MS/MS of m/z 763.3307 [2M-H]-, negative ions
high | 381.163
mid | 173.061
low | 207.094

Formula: C22H23FN2O3. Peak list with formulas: 381.163 C22H22FN2O3-; 173.061 C11H9O2-. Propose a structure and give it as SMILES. O=C1CN(C(=O)C2CCCc3c(O)cccc32)CCN1Cc1cccc(F)c1. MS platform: Bruker timsTOF Pro 2. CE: 20/40/60 eV combined. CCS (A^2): 265.4.
